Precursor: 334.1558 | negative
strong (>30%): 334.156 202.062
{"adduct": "[M-H]-", "formula": "C20H21N3O2", "rdbe": "12", "smiles": "O=C1NCCN1c1cccc(NC(=O)C2(c3ccccc3)CCC2)c1", "instrument": "Orbitrap ID-X", "collision_energy": "20% (normalized)"}
